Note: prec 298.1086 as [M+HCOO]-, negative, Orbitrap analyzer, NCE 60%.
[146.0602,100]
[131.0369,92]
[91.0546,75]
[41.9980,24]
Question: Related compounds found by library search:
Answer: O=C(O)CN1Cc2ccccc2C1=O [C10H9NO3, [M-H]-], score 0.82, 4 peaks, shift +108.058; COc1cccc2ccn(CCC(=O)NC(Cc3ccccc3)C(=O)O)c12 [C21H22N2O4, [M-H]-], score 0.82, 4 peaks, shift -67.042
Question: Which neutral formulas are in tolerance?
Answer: C16H15NO2 (+0.5 ppm), C8H17ClFN5O (-0.7 ppm), C11H16ClN5 (+3.8 ppm); 10 CHNOPSFCl formulas within 5 ppm
Question: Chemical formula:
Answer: C16H15NO2
Question: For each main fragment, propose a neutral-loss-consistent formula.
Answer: 41.9980 CNO-
Question: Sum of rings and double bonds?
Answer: 10
Question: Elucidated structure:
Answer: O=C1CNC(c2ccccc2)C(c2ccccc2)O1
